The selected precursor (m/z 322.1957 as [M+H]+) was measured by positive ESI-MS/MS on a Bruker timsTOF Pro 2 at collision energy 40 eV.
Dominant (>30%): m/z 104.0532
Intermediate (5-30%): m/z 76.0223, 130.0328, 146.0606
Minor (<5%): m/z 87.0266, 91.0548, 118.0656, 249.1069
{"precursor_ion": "C17H28N3OS+", "fragments": "130.0328 C5H8NOS+, 104.0532 C4H10NS+, 76.0223 C2H6NS+", "diagnostic_ions": "91.0548 = benzyl/tropylium", "formula": "C17H27N3OS", "groups": "tertiary amine; urea; thioether; benzene ring", "smiles": "CCN(CC)Cc1ccc(CNC(=O)N2CCSCC2)cc1", "name": "N-({4-[(diethylamino)methyl]phenyl}methyl)thiomorpholine-4-carboxamide"}
